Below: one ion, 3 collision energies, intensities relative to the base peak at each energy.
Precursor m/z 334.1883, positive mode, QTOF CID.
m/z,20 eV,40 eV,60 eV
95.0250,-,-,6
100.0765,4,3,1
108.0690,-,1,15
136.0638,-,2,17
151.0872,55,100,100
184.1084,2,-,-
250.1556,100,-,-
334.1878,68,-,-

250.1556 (C13H20N3O2+) is most intense at low collision energy but is overtaken by 151.0872 (C8H11N2O+) at high collision energy.
Question: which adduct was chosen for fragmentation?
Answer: [M+H]+
Question: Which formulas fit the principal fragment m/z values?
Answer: 250.1556 C13H20N3O2+; 151.0872 C8H11N2O+; 108.0690 C6H8N2+
Question: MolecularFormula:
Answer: C16H23N5O3
Question: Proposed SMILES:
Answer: C1C(OC)CC(c2nc(C)no2)N1C(=O)c1cc(C(C)(C)C)n[nH]1
